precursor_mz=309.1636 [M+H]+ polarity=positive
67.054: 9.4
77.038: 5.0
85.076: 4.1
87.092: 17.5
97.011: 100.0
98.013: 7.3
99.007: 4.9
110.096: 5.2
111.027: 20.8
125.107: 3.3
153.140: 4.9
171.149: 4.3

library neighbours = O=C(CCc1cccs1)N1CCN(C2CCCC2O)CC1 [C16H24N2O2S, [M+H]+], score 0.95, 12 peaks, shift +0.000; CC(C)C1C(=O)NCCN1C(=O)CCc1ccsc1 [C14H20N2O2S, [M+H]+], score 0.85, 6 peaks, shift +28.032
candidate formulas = C16H24N2O2S (+1.5 ppm), C13H25FN2O3S (-2.2 ppm), C21H21FO (-4.3 ppm); 27 CHNOPSFCl formulas within 10 ppm
formula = C16H24N2O2S
fragments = 171.149 C9H19N2O+, 153.140 C9H17N2+, 111.027 C6H7S+, 110.096 C7H12N+, 97.011 C5H5S+, 87.092 C4H11N2+, 77.038 C6H5+, 67.054 C5H7+
smiles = C1CC(O)C(N2CCN(C(=O)CCc3ccsc3)CC2)C1
instrument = Bruker timsTOF Pro 2
collision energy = 60 eV
ccs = 169.2
